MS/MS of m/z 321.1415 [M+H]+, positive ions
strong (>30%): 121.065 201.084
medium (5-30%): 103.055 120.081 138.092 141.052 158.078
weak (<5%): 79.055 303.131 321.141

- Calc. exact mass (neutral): 320.1336
- Formulas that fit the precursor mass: C20H20N2S (-1.5 ppm), C17H18F2N2O2 (+1.8 ppm), C12H18F6N2O (+5.9 ppm), C12H16F4N6 (-9.5 ppm); 44 CHNOPSFCl formulas within 10 ppm
- Which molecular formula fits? C17H18F2N2O2
- Which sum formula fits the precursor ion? C17H19F2N2O2+
- Molecule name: 3-[2-(2,5-difluorophenyl)ethyl]-1-(2-hydroxy-1-phenylethyl)urea
- SMILES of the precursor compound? O=C(NCCc1cc(F)ccc1F)NC(CO)c1ccccc1
- Instrument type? Bruker timsTOF Pro 2
- Energy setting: 20 eV
- Collision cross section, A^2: 170.5
